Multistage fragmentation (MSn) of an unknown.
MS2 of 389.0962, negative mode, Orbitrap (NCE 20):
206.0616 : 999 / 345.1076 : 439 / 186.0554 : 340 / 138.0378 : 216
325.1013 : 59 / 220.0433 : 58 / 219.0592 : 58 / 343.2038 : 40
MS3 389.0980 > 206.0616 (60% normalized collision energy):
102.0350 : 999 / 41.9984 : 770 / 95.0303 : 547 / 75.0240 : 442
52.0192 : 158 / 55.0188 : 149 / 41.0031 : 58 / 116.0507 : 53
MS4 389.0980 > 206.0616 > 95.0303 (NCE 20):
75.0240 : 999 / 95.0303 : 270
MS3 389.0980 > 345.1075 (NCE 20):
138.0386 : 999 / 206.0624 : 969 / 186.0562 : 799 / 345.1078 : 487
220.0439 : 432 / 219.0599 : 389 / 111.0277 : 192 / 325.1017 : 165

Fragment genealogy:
C19H18FN2O4S- -(CO2)-> C18H18FN2O2S-
- Which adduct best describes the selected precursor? [M-H]-
- Assigned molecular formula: C19H19FN2O4S
- Elucidated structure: O=C(CCC(=O)N1CCc2sccc2C1)NC(C(=O)O)c1ccccc1F
